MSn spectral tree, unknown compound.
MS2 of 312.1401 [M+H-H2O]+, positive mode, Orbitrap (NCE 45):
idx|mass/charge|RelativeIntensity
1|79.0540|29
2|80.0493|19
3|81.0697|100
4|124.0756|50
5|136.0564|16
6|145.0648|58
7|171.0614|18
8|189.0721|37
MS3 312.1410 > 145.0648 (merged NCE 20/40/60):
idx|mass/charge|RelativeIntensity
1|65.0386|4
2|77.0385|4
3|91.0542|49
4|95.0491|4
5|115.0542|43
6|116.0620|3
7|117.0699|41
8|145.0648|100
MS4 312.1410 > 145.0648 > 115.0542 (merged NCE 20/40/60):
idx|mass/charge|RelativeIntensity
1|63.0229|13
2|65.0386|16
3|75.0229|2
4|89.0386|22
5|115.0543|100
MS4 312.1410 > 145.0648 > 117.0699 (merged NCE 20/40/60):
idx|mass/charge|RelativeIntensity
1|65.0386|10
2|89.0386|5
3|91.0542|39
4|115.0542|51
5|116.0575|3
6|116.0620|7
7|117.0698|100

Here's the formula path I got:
C17H19BNO4+ -(C7H10BNO3)-> C10H9O+ -(CH2O)-> C9H7+
C17H19BNO4+ -(C7H10BNO3)-> C10H9O+ -(CO)-> C9H9+
Q: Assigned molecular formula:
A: C17H20BNO5
Q: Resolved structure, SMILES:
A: C(=O)(NC(Cc1coc2ccccc12)B(O)O)C1CC2CCC1O2
